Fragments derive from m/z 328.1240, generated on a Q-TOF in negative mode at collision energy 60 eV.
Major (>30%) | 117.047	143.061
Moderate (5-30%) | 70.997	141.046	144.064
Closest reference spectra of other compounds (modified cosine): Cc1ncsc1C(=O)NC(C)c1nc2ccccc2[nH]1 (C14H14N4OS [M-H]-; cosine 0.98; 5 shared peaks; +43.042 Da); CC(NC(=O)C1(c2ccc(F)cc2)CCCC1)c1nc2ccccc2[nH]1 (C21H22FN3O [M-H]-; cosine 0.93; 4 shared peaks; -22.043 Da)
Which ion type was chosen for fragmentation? [M-H]-
Predicted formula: C16H19N5OS
Give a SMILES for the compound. Cc1nc(N(C)C)sc1C(=O)NC(C)c1nc2ccccc2[nH]1
